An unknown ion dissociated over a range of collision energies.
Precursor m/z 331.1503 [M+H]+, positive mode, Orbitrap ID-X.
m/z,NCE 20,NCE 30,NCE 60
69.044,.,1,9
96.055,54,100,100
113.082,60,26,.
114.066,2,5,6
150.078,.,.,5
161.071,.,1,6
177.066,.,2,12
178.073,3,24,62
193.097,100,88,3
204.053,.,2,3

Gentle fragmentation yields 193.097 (C10H13N2O2+) as the main ion, while stronger fragmentation makes 96.055 (C4H6N3+) the main ion.
FRAGMENTS: 193.097 C10H13N2O2+; 177.066 C9H9N2O2+; 113.082 C4H9N4+; 96.055 C4H6N3+
FORMULA: C15H18N6O3
SMILES: O=C(NCc1cnn(C)n1)Nc1cc2c(cc1OC)CCC(=O)N2
